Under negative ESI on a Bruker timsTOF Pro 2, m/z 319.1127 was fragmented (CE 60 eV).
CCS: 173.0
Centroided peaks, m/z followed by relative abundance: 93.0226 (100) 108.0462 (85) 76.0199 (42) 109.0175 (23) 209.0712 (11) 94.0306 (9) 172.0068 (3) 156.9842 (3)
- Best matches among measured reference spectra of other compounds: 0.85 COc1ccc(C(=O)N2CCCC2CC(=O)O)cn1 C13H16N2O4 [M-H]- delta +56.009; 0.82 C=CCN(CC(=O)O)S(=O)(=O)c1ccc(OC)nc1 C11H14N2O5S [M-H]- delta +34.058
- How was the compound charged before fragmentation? [M-H]-
- Which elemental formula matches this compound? C16H20N2O3S
- Precursor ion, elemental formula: C16H19N2O3S-
- Major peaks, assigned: 172.0068 C6H6NO3S-, 108.0462 C6H6NO-, 94.0306 C5H4NO-, 93.0226 C5H3NO-, 76.0199 C5H2N-
- Present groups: methoxy, aniline nitrogen, sulfonamide, benzene ring, pyridine
- Translate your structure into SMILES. COc1ccc(S(=O)(=O)Nc2c(C)cccc2C(C)C)cn1
- Exam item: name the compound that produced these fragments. 6-methoxy-N-[2-methyl-6-(propan-2-yl)phenyl]pyridine-3-sulfonamide
